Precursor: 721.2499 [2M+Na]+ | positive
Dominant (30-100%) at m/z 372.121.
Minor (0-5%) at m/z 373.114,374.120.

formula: C16H20ClN5O2
instrument: Bruker timsTOF Pro 2
collision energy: 60 eV
ccs: 260.8
